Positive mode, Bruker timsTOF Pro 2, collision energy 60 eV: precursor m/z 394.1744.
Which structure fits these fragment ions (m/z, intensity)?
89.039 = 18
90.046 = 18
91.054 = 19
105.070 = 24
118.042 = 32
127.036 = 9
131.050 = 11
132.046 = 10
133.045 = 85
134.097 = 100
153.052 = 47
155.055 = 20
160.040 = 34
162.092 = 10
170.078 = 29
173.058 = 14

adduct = [M+H]+
formula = C20H22F3N3O2
fragments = 173.058 C9H8F3+; 170.078 C9H10F2N+; 162.092 C10H12NO+; 160.040 C9H6NO2+; 131.050 C9H7O+; 105.070 C8H9+; 91.054 C7H7+; 89.039 C7H5+
diagnostic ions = 91.054 = benzyl/tropylium
smiles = CC(NC(=O)NCc1ccc(C(=O)N(C)C)cc1)c1ccc(C(F)(F)F)cc1
name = N,N-dimethyl-4-[({[(1R)-1-[4-(trifluoromethyl)phenyl]ethyl]carbamoyl}amino)methyl]benzamide
